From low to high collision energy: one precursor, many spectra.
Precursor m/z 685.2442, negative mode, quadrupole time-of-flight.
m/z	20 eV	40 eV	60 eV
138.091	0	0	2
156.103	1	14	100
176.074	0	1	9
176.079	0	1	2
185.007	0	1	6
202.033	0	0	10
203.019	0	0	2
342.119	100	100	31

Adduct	[2M-H]-
Formula	C16H22FNO4S
Smiles	Cc1cc(F)ccc1CS(=O)(=O)NC1CCCCC1CC(=O)O
Name	rac-2-[(1R,2R)-2-[(4-fluoro-2-methylphenyl)methanesulfonamido]cyclohexyl]acetic acid
